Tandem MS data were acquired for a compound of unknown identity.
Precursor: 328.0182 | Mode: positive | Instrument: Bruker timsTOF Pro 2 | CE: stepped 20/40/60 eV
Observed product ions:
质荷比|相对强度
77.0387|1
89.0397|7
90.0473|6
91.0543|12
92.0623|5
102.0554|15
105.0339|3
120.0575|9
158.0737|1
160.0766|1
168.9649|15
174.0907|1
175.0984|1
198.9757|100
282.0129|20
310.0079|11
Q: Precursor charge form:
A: [M+H]+
Q: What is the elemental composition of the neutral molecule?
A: C13H14BrNO4
Q: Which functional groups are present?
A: carboxylic acid; amide; methoxy; benzene ring; aryl bromide
Q: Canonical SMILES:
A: C1CC1(NC(=O)Cc1cc(OC)ccc1Br)C(=O)O
